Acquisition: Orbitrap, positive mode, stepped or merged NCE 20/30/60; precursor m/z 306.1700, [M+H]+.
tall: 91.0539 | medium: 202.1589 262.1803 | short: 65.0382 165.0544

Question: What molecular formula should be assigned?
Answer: C17H23NO4
Question: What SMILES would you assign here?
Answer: C(OC(=O)NC(C(=O)OC)C1CCCCC1)c1ccccc1
